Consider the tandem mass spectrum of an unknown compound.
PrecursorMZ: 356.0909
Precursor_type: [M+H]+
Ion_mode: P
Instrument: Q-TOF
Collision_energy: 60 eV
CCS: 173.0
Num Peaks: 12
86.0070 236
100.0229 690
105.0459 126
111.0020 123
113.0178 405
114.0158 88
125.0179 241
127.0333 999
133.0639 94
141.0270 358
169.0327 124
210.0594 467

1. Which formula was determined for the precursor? C13H13F3N7S+
2. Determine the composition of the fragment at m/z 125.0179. C5H5N2S+
3. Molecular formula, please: C13H12F3N7S
4. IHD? 10
5. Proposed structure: FC(F)(F)c1nnc2ccc(N3CCN(c4nccs4)CC3)nn12
